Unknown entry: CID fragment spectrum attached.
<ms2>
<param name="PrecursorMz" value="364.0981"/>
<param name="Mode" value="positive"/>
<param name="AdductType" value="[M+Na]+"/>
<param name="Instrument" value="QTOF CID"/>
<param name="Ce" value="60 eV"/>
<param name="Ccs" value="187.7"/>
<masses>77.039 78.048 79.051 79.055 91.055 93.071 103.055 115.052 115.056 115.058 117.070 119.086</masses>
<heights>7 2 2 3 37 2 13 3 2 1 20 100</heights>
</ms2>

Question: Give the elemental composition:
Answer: C19H19NO3S
Question: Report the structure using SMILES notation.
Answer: c1cc(C)cc(CS(=O)(=O)Cc2cc(-c3ccccc3)on2)c1C
